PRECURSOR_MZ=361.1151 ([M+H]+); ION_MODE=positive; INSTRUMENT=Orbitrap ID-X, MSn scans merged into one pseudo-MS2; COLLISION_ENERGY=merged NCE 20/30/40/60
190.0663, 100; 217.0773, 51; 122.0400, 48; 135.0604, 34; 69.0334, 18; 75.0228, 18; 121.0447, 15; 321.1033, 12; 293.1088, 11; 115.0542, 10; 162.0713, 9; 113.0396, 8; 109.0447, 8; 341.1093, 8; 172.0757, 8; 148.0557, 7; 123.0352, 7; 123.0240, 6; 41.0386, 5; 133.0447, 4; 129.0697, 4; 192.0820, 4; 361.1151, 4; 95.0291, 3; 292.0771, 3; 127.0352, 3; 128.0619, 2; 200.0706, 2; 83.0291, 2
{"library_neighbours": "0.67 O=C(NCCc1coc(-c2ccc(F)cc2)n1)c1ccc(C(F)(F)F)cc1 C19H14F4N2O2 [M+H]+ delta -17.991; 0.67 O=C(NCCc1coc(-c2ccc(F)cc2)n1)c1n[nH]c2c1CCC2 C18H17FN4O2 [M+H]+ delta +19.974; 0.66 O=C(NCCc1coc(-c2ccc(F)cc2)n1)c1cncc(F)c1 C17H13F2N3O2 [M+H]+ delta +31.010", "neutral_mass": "360.1086", "formula": "C19H15F3N2O2", "rdbe": "12", "smiles": "FC(F)(C(=O)NCCc1coc(-c2ccc(F)cc2)n1)c1ccccc1"}
